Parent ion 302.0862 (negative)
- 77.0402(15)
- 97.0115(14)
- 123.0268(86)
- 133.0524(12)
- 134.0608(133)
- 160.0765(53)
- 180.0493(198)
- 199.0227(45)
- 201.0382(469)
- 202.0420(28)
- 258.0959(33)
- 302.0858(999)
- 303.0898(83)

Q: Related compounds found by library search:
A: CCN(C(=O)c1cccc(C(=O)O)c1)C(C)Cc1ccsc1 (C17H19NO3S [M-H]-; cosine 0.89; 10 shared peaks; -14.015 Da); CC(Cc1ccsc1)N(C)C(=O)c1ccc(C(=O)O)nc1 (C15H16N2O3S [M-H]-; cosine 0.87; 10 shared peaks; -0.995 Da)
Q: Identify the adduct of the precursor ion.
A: [M-H]-
Q: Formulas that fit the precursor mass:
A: C16H17NO3S (+1.9 ppm), C14H14FN5S (-6.3 ppm), C9H17F3N3O3P (-8.2 ppm), C10H17ClF3N3O2 (-8.8 ppm); 45 CHNOPSFCl formulas within 10 ppm
Q: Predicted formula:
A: C16H17NO3S
Q: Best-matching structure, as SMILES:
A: CC(Cc1ccsc1)N(C)C(=O)c1cccc(C(=O)O)c1
Q: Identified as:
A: 3-{methyl[1-(thiophen-3-yl)propan-2-yl]carbamoyl}benzoic acid
Q: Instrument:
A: Bruker timsTOF Pro 2
Q: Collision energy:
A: 20 eV
Q: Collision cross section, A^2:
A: 173.4
